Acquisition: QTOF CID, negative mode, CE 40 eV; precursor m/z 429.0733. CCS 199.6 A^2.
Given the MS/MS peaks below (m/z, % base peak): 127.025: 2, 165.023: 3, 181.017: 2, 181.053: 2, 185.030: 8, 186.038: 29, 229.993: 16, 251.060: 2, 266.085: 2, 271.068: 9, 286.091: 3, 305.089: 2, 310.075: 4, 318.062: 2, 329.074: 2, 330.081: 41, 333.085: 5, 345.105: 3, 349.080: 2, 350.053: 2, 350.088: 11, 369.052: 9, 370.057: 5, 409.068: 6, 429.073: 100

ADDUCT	[M-H]-
NEUTRAL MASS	430.0799
PRECURSOR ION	C21H15F2N2O4S-
FRAGMENTS	409.068 C21H14FN2O4S-; 369.052 C19H11F2N2O2S-; 229.993 C8H5FNO4S-; 186.038 C8H6F2NO2-
NEUTRAL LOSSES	FH (hydrogen fluoride) to 409.068
FORMULA	C21H16F2N2O4S
RDBE	14
GROUPS	ester; methoxy; aniline nitrogen; sulfonamide; benzene ring; indole; aryl fluoride
NAME	methyl 2,4-difluoro-5-(9-methyl-9H-carbazole-3-sulfonamido)benzoate
SMILES	COC(=O)c1cc(NS(=O)(=O)c2ccc3c(c2)c2ccccc2n3C)c(F)cc1F
